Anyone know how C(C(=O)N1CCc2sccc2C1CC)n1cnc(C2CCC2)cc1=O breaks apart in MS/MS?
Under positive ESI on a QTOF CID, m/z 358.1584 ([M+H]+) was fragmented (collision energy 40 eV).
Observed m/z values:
Abundant, > 30 %: m/z 166.0690 [C9H12NS+]; 220.1087 [C11H14N3O2+]; 151.0569 [C9H11S+]; 192.0776 [C9H10N3O2+]; 163.0508 [C8H7N2O2+]; 191.0821 [C10H11N2O2+]; 330.1276 [C17H20N3O2S+]; 163.0872 [C9H11N2O+]; 149.0427 [C9H9S+]
Less abundant, 5–30 %: m/z 180.0847 [C10H14NS+]; 135.0555 [C7H7N2O+]; 358.1587 [C19H24N3O2S+]; 137.0402; 136.0758; 124.0762 [C7H10NO+]; 96.0448 [C5H6NO+]
